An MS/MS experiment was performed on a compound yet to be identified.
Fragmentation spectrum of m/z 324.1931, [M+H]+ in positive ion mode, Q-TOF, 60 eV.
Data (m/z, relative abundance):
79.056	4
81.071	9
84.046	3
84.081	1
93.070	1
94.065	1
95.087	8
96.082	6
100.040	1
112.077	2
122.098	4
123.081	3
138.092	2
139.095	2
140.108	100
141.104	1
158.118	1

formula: C16H25N3O4
name: 3-(1-{3-[3-(propan-2-yl)-1,2,4-oxadiazol-5-yl]propanoyl}piperidin-2-yl)propanoic acid
smiles: CC(C)c1noc(CCC(=O)N2CCCCC2CCC(=O)O)n1
